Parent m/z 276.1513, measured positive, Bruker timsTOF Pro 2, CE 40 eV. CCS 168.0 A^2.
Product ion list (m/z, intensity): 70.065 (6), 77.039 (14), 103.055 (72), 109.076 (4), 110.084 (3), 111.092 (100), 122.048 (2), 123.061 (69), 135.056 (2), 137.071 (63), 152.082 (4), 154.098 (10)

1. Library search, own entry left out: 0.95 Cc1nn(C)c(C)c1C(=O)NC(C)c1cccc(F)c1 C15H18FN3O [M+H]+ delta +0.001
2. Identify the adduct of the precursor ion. [M+H]+
3. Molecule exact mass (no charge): 275.1434
4. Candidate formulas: C15H18FN3O (+2.3 ppm), C9H20F3N3O3 (-6.0 ppm), C8H15F2N9 (+7.9 ppm); 13 CHNOPSFCl formulas within 10 ppm
5. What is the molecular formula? C15H18FN3O
6. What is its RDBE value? 8
7. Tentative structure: Cc1nn(C)c(C)c1C(=O)NC(C)c1ccccc1F
